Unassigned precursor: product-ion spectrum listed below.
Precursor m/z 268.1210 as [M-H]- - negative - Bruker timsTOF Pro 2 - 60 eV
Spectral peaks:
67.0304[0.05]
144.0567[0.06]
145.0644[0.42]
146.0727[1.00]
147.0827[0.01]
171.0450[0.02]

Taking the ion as [M-H]-, the neutral mass is 268.1210 + 1.0073 = 269.1283 Da.
With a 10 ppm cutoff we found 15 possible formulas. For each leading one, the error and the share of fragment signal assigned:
C11H16FN5O2 -2.0 ppm, 99%
C14H15N5O +2.3 ppm, 100%
C12H20N3O2P -3.9 ppm, 99%
The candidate C14H15N5O wins on explained fragment intensity; error +2.3 ppm, RDBE 10.
The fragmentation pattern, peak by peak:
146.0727 C8H8N3-, loss of C6H6N2O
144.0567 C8H6N3-, loss of C6H8N2O
67.0304 C3H3N2-, loss of C11H11N3O
Final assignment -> N-(1-ethyl-5-methyl-1H-1,3-benzodiazol-2-yl)-1H-pyrazole-3-carboxamide, C14H15N5O, CCn1c(NC(=O)c2cc[nH]n2)nc2cc(C)ccc21
